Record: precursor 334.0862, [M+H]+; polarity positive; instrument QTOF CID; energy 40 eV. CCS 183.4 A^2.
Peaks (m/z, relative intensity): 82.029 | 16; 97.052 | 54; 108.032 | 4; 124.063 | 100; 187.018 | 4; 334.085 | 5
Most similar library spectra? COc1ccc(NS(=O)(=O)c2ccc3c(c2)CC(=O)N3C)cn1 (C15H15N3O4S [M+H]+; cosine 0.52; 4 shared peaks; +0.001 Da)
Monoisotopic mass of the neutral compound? 333.0783
Determine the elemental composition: C15H15N3O4S
Give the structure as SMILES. COc1cncc(NS(=O)(=O)c2ccc3c(c2)CCC(=O)N3)c1
